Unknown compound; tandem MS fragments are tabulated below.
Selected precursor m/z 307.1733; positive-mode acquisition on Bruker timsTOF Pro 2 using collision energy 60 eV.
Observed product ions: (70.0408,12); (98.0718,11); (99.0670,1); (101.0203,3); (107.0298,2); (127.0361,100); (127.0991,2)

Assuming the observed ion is [M+H]+, M is 307.1733 - 1.0073 = 306.1660 Da.
Formula: C16H20F2N4, +1.4 ppm, RDBE 8 (one of 18 candidates at 10 ppm).
Annotated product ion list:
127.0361 C7H5F2+, loss of C9H16N4
98.0718 C4H8N3+, loss of C12H13F2N
70.0408 C2H4N3+, loss of C14H17F2N
Formula C16H20F2N4 - structure CCn1nncc1CNC1(c2ccc(F)cc2F)CCCC1.
Remember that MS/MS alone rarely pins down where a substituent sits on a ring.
